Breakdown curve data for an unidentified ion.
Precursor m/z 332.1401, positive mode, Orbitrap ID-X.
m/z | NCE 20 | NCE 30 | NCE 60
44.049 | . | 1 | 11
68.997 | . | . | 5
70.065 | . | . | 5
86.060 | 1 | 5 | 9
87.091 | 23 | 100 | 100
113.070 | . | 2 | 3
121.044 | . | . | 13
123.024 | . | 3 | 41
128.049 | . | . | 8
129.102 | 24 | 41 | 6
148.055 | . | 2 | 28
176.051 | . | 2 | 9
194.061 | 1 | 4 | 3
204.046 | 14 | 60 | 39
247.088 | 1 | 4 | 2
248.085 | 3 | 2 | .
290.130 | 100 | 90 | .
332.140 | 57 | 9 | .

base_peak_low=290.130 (C15H17FN3O2+); base_peak_high=87.091 (C4H11N2+)
Q: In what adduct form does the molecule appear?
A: [M+H]+
Q: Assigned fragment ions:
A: 290.130 C15H17FN3O2+; 204.046 C11H7FNO2+; 148.055 C9H7FN+; 129.102 C6H13N2O+; 87.091 C4H11N2+; 44.049 C2H6N+
Q: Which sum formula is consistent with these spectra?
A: C17H18FN3O3
Q: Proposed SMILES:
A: CC(=O)N1CCN(C(=O)Cc2cc(-c3ccc(F)cc3)on2)CC1
